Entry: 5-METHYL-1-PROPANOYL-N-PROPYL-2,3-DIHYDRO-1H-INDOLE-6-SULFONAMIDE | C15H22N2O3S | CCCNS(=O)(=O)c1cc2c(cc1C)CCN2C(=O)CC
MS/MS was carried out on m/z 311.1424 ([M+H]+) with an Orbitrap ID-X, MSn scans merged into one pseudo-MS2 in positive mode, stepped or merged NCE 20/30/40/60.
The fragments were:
311.1421 : 21 C15H23N2O3S+; 206.1174 : 95; 188.1068 : 38 C12H14NO+; 150.0912 : 100; 147.0915 : 47; 135.0677 : 68; 134.0599 : 29; 132.0805 : 79 C9H10N+; 131.0728 : 4 C9H9N+; 130.0650 : 9 C9H8N+; 117.0571 : 21; 107.0490 : 11; 105.0697 : 6 C8H9+; 105.0572 : 5; 90.0463 : 6 C7H6+; 89.0385 : 8 C7H5+; 79.0541 : 6; 77.0384 : 5 C6H5+; 57.0333 : 9 C3H5O+
